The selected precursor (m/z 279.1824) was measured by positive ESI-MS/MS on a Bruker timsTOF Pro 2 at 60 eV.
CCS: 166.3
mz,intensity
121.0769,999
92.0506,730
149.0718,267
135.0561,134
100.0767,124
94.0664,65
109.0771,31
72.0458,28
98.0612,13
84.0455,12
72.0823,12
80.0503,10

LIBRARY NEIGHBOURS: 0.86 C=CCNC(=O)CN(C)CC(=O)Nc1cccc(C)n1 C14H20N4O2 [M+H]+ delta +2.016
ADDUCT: [M+H]+
FORMULA: C14H22N4O2
PRECURSOR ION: C14H23N4O2+
FRAGMENTS: 149.0718 C8H9N2O+; 121.0769 C7H9N2+; 92.0506 C6H6N+
SMILES: CCNC(=O)CCN(C)CC(=O)Nc1ccc(C)cn1
